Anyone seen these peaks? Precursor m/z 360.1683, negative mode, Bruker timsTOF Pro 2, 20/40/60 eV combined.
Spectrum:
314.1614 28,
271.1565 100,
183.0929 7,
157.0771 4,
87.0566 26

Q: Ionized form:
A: [M+HCOO]-
Q: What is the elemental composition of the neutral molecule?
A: C16H21N5O2
Q: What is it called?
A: 2-(carbamoylamino)-N-[1-(5-methyl-1-phenyl-1H-pyrazol-4-yl)ethyl]propanamide
Q: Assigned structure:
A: Cc1c(C(C)NC(=O)C(C)NC(N)=O)cnn1-c1ccccc1
